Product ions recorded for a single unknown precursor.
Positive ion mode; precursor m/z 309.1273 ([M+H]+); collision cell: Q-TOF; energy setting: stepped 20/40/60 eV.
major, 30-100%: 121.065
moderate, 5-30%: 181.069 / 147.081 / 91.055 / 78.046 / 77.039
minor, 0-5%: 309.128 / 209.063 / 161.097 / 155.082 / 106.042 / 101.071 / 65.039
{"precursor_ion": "C15H21N2O3S+", "diagnostic_ions": "91.055 = benzyl/tropylium; 77.039 = phenyl", "formula": "C15H20N2O3S", "rdbe": "7", "groups": "amide, imide, methoxy, urea, thioether, benzene ring", "smiles": "COc1cccc(CSC(C)C(=O)NC(=O)NC2CC2)c1", "name": "3-cyclopropyl-1-(2-{[(3-methoxyphenyl)methyl]sulfanyl}propanoyl)urea"}
